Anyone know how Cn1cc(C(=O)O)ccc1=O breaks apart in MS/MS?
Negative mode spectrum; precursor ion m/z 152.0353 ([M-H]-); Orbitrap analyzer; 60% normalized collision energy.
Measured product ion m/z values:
Major, >30%: 41.0029 51.0236 80.0500 [C5H6N-] 107.0371 [C6H5NO-].
